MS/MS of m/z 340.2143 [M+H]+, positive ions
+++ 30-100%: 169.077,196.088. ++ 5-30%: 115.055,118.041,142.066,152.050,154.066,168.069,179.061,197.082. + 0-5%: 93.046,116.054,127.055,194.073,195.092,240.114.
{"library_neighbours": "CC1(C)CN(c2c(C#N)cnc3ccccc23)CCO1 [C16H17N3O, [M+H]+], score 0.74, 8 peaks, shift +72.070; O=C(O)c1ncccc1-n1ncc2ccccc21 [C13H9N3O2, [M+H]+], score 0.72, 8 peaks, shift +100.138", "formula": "C19H25N5O", "fragments": "196.088 C12H10N3+; 169.077 C11H9N2+; 168.069 C11H8N2+", "smiles": "CN1CCN(CCNC(=O)c2ccnc(-c3ccccc3)c2N)CC1", "name": "3-amino-N-[2-(4-methylpiperazin-1-yl)ethyl]-2-phenylpyridine-4-carboxamide", "instrument": "Bruker timsTOF Pro 2", "collision_energy": "60 eV", "ccs": "189.9"}
